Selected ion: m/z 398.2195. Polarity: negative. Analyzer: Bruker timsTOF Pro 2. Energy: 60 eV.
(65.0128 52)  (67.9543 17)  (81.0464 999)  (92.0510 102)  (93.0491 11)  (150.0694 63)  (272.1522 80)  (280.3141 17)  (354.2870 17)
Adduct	[M-H]-
Formula	C21H29N5O3
Smiles	Cc1cc(C(=O)N2CCC(n3ncc(C(=O)O)c3C)CC2)nn1C1CCCCC1
